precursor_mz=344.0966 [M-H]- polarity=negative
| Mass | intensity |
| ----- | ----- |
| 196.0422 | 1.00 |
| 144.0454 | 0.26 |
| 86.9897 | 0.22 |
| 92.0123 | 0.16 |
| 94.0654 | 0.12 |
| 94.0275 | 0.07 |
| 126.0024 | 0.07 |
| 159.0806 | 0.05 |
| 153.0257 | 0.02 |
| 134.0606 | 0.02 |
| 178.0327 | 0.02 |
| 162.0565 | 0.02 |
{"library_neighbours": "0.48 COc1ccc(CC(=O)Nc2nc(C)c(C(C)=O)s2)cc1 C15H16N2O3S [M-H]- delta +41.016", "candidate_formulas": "C18H19NO4S (+1.2 ppm), C21H16ClN3 (+1.7 ppm), C20H21Cl2N (-3.6 ppm), C12H20N5O3PS (+4.1 ppm), C16H18F3NO2S (+8.2 ppm); 74 CHNOPSFCl formulas within 10 ppm", "formula": "C18H19NO4S", "fragments": "196.0422 C9H10NO2S-, 159.0806 C11H11O-, 126.0024 C5H4NOS-, 94.0654 C6H8N-", "smiles": "O=C(O)c1csc(C(=O)NCC2(CO)CCC2c2ccccc2)c1", "instrument": "Bruker timsTOF Pro 2", "collision_energy": "40 eV", "ccs": "197.9"}
